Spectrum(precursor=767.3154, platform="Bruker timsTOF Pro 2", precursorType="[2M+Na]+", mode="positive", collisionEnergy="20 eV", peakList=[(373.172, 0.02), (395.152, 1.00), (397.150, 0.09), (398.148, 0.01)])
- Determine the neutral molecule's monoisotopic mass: 372.1620
- What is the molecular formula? C19H24N4O2S
